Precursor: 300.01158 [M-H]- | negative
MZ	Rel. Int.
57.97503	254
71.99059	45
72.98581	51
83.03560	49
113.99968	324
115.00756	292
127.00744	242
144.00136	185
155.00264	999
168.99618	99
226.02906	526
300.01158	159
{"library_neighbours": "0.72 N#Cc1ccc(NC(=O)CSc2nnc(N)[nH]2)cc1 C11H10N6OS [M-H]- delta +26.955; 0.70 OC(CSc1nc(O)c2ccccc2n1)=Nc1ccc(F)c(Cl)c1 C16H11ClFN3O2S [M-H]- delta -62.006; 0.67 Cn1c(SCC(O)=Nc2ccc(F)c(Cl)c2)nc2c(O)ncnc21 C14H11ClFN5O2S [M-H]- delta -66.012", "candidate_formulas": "C7H7ClF3N5O3 (-0.3 ppm), C9H13ClFNO5S (+0.5 ppm), C11H4FN7OS (+2.2 ppm), C10H9ClFN5OS (-3.9 ppm), C12H12ClNO4S (+4.3 ppm); 32 CHNOPSFCl formulas within 5 ppm", "formula": "C10H9ClFN5OS", "fragments": "155.00264 C4H3N4OS-; 57.97503 CNS-", "rdbe": "8", "class": "Anilides", "smiles": "S(CC(=O)Nc1ccc(F)c(Cl)c1)c1n[nH]c(N)n1", "instrument": "Orbitrap ID-X", "collision_energy": "merged NCE 20/30/60"}
